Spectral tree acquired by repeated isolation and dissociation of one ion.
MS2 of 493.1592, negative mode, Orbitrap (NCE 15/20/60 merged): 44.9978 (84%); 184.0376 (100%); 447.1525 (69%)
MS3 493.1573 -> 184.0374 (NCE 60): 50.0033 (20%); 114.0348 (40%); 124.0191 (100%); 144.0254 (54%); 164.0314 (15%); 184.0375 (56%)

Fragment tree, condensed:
C24H24F3N2O6- -(C15H19NO6)-> C9H5F3N-
{"adduct": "[M+HCOO]-", "formula": "C23H23F3N2O4", "smiles": "COc1cc(C=CC(=O)NCCn2c(C(F)(F)F)cc3ccccc32)cc(OC)c1OC", "name": "TG6-10-1"}
